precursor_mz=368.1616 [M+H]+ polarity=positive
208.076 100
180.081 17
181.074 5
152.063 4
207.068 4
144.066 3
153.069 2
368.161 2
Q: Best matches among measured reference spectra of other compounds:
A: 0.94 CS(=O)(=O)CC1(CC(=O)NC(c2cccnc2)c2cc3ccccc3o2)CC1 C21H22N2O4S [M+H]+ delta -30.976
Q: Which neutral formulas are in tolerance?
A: C15H24F3N3O2S (+0.5 ppm), C20H21N3O4 (+3.0 ppm), C15H30ClN3OS2 (+6.6 ppm), C12H20F3N7O3 (-9.9 ppm); 74 CHNOPSFCl formulas within 10 ppm
Q: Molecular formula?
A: C20H21N3O4
Q: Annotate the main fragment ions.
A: 208.076 C14H10NO+; 207.068 C14H9NO+; 180.081 C13H10N+; 144.066 C6H10NO3+
Q: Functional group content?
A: amide, methoxy, benzene ring, pyridine, furan
Q: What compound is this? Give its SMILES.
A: COCC(=O)N(C)CC(=O)NC(c1cccnc1)c1cc2ccccc2o1
Q: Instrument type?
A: Bruker timsTOF Pro 2
Q: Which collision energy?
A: 20/40/60 eV combined
Q: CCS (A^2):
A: 188.8
